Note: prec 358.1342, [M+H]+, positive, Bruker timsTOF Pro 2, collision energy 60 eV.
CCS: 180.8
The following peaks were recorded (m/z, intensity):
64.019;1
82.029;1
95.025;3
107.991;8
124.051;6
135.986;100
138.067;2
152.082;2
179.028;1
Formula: C17H19N5O2S
Smiles: CCOc1ccnc(N2CCCN(C(=O)c3ccc(C#N)s3)CC2)n1
Name: 5-[4-(4-ethoxypyrimidin-2-yl)-1,4-diazepane-1-carbonyl]thiophene-2-carbonitrile
